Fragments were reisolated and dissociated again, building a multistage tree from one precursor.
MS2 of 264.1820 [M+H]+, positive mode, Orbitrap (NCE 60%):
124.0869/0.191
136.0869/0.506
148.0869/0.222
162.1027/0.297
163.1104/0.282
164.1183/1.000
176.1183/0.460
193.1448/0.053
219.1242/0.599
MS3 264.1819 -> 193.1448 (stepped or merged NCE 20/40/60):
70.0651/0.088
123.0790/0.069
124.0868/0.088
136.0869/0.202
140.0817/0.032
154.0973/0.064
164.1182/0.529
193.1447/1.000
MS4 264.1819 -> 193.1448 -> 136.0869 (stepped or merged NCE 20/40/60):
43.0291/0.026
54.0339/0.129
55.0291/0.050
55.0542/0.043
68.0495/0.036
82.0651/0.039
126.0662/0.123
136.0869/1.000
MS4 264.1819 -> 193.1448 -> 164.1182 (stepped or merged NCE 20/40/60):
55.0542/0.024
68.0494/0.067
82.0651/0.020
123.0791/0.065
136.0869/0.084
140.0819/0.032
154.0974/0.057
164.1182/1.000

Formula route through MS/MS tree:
C13H22N5O+ -(C3H5NO)-> C10H17N4+ -(C3H7N)-> C7H10N3+
C13H22N5O+ -(C3H5NO)-> C10H17N4+ -(CH3N)-> C9H14N3+
formula	C13H21N5O
smiles	CCNC(=O)N1CCCC(c2nnc3n2CCC3)C1
